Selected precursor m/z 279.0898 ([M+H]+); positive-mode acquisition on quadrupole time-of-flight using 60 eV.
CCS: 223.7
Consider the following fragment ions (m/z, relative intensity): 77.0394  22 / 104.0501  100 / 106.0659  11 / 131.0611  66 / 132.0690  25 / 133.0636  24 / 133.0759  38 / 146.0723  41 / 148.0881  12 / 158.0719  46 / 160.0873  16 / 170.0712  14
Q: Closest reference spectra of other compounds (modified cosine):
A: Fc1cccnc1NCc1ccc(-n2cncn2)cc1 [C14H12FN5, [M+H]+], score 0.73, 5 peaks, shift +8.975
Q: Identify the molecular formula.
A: C12H14N4O2S
Q: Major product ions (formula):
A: 158.0719 C9H8N3+; 146.0723 C8H8N3+; 131.0611 C8H7N2+
Q: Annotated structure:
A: Cc1ccc(NC(=O)CSCC(N)=O)c2[nH]ncc12
